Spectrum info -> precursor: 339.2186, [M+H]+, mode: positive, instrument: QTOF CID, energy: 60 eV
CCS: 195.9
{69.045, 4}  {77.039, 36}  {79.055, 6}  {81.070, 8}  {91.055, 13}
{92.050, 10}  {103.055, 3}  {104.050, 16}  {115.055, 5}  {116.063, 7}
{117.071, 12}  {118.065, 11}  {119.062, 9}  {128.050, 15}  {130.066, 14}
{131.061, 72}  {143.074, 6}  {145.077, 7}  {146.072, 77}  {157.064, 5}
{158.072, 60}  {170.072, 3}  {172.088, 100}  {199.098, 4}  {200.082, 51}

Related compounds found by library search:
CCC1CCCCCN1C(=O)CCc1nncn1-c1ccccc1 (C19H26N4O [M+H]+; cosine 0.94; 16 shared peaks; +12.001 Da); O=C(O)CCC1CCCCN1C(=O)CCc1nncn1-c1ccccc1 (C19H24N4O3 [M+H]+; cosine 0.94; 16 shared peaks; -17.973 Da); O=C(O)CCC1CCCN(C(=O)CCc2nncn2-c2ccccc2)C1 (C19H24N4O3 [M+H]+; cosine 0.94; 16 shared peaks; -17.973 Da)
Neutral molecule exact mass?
338.2107
Which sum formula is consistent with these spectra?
C20H26N4O
Major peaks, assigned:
172.088 C10H10N3+, 158.072 C9H8N3+, 146.072 C8H8N3+
Which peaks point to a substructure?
77.039 = phenyl
Inferred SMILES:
O=C(CCc1nncn1-c1ccccc1)NC1CC1C1CCCCC1
